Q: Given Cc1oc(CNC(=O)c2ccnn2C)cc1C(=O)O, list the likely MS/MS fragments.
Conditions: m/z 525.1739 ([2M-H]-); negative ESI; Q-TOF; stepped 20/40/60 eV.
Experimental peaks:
strong (>30%): 262.0839 218.0940
medium (5-30%): 162.0675 136.0407
weak (<5%): 190.0983 174.1036 124.0520 108.0455
CCS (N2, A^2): 222.0
